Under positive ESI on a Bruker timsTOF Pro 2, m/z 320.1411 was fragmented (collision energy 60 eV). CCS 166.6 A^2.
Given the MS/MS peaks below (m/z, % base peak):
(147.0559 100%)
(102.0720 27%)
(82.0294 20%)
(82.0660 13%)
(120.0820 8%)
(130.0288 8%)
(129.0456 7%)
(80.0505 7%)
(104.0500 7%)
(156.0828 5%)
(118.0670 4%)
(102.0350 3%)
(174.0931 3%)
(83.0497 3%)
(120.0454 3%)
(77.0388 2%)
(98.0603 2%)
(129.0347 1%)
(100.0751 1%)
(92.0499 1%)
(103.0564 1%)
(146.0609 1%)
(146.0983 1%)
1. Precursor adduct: [M+H]+
2. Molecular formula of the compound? C16H18FN3O3
3. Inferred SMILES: O=C(CCn1cnc2ccccc2c1=O)N1CC(F)CC1CO
